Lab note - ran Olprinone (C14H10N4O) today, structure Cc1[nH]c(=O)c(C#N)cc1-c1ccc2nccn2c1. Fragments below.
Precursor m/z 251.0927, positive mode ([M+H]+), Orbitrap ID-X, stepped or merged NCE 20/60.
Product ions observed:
81.0446:10 128.0493:3 155.0602:11 181.0634:6 182.0712:7 183.0552:5 196.0868:2 206.0712:3 210.0661:2 223.0978:2 249.0769:2 251.0925:100
